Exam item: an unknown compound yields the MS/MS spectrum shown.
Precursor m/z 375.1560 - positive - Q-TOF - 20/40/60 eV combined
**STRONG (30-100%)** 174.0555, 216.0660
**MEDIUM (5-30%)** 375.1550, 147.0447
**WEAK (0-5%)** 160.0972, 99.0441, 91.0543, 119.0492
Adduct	[M+H]+
Formula	C19H22N2O6
Smiles	COC(=O)CC1CN(C(=O)CCN2C(=O)c3ccc(C)cc3C2=O)CCO1
